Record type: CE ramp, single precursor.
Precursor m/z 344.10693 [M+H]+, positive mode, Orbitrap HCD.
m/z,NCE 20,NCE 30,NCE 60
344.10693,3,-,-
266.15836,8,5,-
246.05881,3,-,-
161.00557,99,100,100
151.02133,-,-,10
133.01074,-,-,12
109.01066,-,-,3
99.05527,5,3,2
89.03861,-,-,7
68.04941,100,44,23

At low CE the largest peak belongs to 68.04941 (C4H6N+); by high CE, 161.00557 (C9H5OS+) is largest.
Note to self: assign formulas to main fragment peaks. 161.00557 C9H5OS+; 133.01074 C8H5S+; 68.04941 C4H6N+. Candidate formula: C17H17N3O3S. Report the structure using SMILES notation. CCc1nnc(C2CC(O)CN2C(=O)c2csc3ccccc23)o1.
